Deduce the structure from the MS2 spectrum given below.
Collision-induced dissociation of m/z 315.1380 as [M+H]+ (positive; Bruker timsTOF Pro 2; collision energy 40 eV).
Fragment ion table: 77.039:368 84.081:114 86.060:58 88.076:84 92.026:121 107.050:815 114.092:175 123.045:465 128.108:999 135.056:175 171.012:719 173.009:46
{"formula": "C14H22N2O4S", "smiles": "COc1ccc(S(=O)(=O)NCC(C)N2CCOCC2)cc1"}
